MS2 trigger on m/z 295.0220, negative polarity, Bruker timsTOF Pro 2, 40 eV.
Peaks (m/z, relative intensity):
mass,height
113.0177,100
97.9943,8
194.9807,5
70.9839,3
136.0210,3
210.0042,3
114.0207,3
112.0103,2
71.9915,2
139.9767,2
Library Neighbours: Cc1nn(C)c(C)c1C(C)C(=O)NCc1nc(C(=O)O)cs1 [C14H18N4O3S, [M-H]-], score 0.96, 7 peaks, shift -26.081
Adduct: [M-H]-
Formula: C12H12N2O3S2
Precursor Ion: C12H11N2O3S2-
Fragments: 136.0210 C7H6NS-; 113.0177 C4H5N2S-
Smiles: CC(C(=O)NCc1nc(C(=O)O)cs1)c1cccs1
